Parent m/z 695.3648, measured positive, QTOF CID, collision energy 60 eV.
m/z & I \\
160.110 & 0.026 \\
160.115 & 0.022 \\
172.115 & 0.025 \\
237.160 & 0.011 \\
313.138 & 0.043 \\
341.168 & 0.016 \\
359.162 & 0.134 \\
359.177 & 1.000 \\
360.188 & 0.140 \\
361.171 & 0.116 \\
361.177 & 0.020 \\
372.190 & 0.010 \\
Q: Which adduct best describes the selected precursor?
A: [2M+Na]+
Q: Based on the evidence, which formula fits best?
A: C18H28N2O2S
Q: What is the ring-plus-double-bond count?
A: 6
Q: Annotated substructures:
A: amide, tertiary amine, benzene ring
Q: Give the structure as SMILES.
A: C1CS(=O)CCN1C(C)(C)CNC(=O)Cc1cc(C)ccc1C
